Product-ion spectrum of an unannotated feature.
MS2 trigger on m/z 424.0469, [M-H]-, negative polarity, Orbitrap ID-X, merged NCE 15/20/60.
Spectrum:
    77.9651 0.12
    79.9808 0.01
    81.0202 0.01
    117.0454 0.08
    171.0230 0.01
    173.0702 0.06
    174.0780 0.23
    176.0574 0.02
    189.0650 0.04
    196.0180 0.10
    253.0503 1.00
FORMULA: C15H13F2N7O2S2
NAME: Cdk1/2 Inhibitor III
SMILES: Nc1nc(Nc2ccc(S(N)(=O)=O)cc2)nn1C(=S)Nc1c(F)cccc1F
